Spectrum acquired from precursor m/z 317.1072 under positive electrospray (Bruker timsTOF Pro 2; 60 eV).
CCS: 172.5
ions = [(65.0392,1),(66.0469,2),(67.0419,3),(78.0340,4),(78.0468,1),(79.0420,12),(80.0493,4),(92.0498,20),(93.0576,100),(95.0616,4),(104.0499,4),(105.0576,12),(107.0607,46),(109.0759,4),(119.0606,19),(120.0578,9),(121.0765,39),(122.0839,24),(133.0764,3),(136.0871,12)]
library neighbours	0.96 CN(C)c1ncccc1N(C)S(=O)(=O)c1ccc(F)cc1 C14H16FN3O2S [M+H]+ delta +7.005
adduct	[M+H]+
formula	C15H16N4O2S
groups	nitrile; sulfonamide; benzene ring; pyridine
smiles	CN(C)c1ncccc1N(C)S(=O)(=O)c1ccc(C#N)cc1
